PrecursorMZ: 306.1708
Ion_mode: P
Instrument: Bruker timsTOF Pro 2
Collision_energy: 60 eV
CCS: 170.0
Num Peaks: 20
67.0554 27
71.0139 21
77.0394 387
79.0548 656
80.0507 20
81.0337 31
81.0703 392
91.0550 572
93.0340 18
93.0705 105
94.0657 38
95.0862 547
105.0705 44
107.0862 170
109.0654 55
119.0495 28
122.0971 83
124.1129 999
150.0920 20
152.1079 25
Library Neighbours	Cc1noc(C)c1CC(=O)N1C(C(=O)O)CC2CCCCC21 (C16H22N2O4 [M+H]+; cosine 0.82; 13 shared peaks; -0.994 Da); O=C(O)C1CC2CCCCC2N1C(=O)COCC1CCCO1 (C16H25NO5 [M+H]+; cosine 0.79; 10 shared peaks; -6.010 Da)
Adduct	[M+H]+
Candidate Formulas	C14H24FNO5 (-1.1 ppm), C17H23NO4 (+2.7 ppm), C17H24ClN3 (-7.7 ppm), C10H20FN7O3 (+7.7 ppm); 18 CHNOPSFCl formulas within 10 ppm
Formula	C17H23NO4
Smiles	O=C(C1CC2OC1C1CC21)N1CC2CCCCC2(C(=O)O)C1
